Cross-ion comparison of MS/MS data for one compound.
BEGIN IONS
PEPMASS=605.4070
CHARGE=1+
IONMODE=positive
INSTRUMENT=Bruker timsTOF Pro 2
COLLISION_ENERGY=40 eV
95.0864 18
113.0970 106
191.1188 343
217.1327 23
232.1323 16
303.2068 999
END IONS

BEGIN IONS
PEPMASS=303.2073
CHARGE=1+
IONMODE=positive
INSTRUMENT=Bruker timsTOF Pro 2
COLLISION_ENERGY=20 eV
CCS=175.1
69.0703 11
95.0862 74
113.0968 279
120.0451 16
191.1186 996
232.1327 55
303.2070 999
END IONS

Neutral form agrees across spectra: 302.1999 from 605.4070 as [2M+H]+; 302.2000 from 303.2073 as [M+H]+.
{"formula": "C18H26N2O2", "fragments": "from the [M+H]+ precursor, 232.1327 C14H18NO2+; 191.1186 C11H15N2O+; 113.0968 C7H13O+; 95.0862 C7H11+", "smiles": "N1(C(=O)c2cccc(NC(C)C3CCOCC3)c2)CCCC1"}
